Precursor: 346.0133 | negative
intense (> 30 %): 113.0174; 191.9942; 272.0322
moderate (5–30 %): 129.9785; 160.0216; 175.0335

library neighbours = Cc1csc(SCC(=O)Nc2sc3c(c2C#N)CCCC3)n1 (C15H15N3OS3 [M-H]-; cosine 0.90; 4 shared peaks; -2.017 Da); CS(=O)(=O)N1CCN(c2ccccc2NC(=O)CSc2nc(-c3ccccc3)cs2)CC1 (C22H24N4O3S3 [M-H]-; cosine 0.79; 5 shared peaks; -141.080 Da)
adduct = [M-H]-
neutral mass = 347.0221
formula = C15H13N3OS3
rdbe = 11
groups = amide; thioether; benzene ring; thiazole
smiles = c1cccc(-c2csc(SCC(=O)Nc3nc(C)cs3)n2)c1
instrument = Orbitrap ID-X
collision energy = NCE 30
